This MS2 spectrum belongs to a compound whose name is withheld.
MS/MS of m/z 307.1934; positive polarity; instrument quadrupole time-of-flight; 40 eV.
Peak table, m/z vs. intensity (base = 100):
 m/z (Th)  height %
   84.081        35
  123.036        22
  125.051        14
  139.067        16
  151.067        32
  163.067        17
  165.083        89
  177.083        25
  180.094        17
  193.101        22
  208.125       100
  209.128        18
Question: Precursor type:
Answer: [M+H]+
Question: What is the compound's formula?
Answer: C16H23FN4O
Question: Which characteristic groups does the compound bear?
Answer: amide, tertiary amine, aniline nitrogen, pyridine, pyrrolidine, aryl fluoride
Question: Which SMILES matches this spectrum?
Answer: O=C(CN1CCCN(c2cncc(F)c2)CC1)N1CCCC1
